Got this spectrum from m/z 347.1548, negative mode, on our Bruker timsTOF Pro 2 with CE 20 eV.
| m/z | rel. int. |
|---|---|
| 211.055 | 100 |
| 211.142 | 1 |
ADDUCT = [M-H]-
FORMULA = C17H24N4O2S
SMILES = CNS(=O)(=O)c1ccc2c(c1)CCN2Cc1c[nH]nc1C(C)(C)C
